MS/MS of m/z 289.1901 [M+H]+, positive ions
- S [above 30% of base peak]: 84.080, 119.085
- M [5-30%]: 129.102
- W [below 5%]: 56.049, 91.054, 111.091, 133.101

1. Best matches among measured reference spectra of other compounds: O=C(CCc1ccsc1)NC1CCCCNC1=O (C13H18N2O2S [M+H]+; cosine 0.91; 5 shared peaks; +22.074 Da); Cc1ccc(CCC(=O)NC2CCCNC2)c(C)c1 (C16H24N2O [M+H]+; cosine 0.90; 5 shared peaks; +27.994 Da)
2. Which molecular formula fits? C17H24N2O2
3. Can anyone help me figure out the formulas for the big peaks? 129.102 C6H13N2O+; 119.085 C9H11+; 84.080 C5H10N+
4. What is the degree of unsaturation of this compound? 7
5. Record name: 3-(2,4-dimethylphenyl)-N-(2-oxoazepan-3-yl)propanamide
6. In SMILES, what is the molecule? Cc1ccc(CCC(=O)NC2CCCCNC2=O)c(C)c1
7. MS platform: Orbitrap ID-X
8. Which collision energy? NCE 60
